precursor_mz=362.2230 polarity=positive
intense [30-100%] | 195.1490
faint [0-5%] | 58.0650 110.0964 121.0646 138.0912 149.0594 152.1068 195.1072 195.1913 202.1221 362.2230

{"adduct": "[M+H]+", "candidate_formulas": "C17H32ClF4N (-0.6 ppm), C10H26F3N9O2 (-1.2 ppm), C20H28FN3O2 (-2.3 ppm), C15H31N5O3S (+2.7 ppm), C21H32NO2P (-3.7 ppm); 15 CHNOPSFCl formulas within 5 ppm", "formula": "C20H28FN3O2", "fragments": "195.1490 C11H19N2O+; 138.0912 C8H12NO+", "groups": "amide; lactam; tertiary amine; benzene ring; piperidine; aryl fluoride", "smiles": "CC(C(=O)N(C)Cc1cccc(F)c1)N1CCC(N2CCCC2=O)CC1", "instrument": "Orbitrap ID-X", "collision_energy": "NCE 30%"}
